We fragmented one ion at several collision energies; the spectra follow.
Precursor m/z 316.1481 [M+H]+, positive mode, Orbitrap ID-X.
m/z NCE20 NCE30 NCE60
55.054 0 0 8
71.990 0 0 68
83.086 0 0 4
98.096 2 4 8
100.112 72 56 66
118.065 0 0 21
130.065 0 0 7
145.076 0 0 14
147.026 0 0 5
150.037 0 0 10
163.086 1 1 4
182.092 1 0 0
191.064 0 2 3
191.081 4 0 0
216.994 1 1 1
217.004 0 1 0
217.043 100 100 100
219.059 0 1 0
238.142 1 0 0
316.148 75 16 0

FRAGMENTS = 217.043 C11H9N2OS+, 100.112 C6H14N+
FORMULA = C17H21N3OS
SMILES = Cc1ccc(-c2nsc(C(=O)N3CCCC(C)C3)c2N)cc1
